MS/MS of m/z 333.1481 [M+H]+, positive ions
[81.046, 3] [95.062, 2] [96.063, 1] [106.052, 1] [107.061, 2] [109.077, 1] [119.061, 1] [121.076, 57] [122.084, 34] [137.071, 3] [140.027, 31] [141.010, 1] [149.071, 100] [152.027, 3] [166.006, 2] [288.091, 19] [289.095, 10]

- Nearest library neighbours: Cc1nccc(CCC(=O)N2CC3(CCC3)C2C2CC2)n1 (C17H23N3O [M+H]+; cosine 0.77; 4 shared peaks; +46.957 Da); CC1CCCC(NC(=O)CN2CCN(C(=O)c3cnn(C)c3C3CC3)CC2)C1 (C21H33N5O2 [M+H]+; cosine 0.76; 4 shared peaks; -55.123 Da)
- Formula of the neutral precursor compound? C17H21ClN4O
- Structure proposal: c1(Cl)cc(NC(=O)C2CCc3nccn3C2)ccc1CN(C)C
- Which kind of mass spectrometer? Bruker timsTOF Pro 2
- Collision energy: 40 eV
- CCS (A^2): 188.6
